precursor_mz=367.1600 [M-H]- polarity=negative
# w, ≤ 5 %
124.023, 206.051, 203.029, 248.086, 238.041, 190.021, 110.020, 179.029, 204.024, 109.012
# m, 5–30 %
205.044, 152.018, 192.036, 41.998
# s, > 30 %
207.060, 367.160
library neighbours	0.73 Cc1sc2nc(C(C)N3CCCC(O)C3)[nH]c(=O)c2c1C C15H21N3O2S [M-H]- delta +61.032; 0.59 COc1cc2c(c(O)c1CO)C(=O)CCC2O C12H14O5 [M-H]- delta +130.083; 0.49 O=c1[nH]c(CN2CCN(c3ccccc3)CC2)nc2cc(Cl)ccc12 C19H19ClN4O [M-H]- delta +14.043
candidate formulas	C21H30Cl2O (-0.3 ppm), C20H24N4OS (+0.5 ppm), C12H20N10O4 (+1.0 ppm), C18H26FN2O3P (+2.1 ppm); 37 CHNOPSFCl formulas within 5 ppm
formula	C20H24N4OS
fragments	207.060 C10H11N2OS-, 205.044 C10H9N2OS-, 192.036 C9H8N2OS-, 41.998 CNO-
smiles	Cc1sc2nc(C(C)N3CC(N)C(c4ccccc4)C3)[nH]c(=O)c2c1C
instrument	Orbitrap ID-X, MSn scans merged into one pseudo-MS2
collision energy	merged NCE 20/40/45/60
